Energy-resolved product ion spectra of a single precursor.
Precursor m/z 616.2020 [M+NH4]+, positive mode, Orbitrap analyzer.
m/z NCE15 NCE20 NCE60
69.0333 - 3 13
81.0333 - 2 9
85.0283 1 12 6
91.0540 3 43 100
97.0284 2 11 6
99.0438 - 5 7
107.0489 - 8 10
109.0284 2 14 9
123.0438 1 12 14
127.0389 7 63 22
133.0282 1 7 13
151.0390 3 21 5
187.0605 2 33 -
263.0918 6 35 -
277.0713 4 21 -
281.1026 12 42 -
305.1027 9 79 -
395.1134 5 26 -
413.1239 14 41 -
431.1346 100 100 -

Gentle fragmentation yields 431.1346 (C22H23O9+) as the main ion, while stronger fragmentation makes 91.0540 (C7H7+) the main ion.
1. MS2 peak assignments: 431.1346 C22H23O9+, 413.1239 C22H21O8+, 395.1134 C22H19O7+, 305.1027 C16H17O6+, 281.1026 C14H17O6+, 277.0713 C14H13O6+, 263.0918 C14H15O5+, 187.0605 C8H11O5+
2. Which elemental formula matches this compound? C30H30O13
3. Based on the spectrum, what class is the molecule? Saccharolipids
4. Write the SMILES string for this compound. O=C1C=CC(O)(CC(=O)OCC2OC(OC(=O)CC3(O)C=CC(=O)C=C3)C(OC(=O)Cc3ccccc3)C(O)C2O)C=C1
5. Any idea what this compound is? Jacaglabroside b
